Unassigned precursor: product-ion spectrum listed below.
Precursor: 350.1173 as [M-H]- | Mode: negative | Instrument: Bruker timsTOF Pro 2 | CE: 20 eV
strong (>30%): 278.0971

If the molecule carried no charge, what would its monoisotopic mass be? 351.1253. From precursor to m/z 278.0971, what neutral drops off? C3H4O2. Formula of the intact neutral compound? C16H21N3O4S. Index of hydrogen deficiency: 8. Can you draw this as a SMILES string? Cc1ccc(N(CCC(=O)O)S(=O)(=O)c2cn(C(C)C)cn2)cc1.
